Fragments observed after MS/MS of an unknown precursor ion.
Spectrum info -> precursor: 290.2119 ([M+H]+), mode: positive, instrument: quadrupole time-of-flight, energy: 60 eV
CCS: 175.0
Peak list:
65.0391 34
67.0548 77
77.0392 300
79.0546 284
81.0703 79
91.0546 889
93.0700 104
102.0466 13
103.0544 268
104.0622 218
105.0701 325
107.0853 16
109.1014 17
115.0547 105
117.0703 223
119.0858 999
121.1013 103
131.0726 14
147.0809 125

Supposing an [M+H]+ ion, M works out to 290.2119 - 1.0073 = 289.2046 Da.
A 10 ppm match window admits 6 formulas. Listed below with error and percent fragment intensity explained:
C11H27N7S -0.8 ppm, 17%
C18H27NO2 +1.5 ppm, 100%
C11H24FN7O +6.9 ppm, 23%
C16H26F3N +10.0 ppm, 17%
Most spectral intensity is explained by C18H27NO2; it sits at +1.5 ppm with RDBE 6.
So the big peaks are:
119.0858 C9H11+, loss of C9H17NO2
105.0701 C8H9+, loss of C10H19NO2
91.0546 C7H7+, loss of C11H21NO2
79.0546 C6H7+, loss of C12H21NO2
77.0392 C6H5+, loss of C12H23NO2; phenyl
Formula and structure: C18H27NO2; Cc1cc(C)c(C(=O)NCC2CCCC(CO)C2)c(C)c1
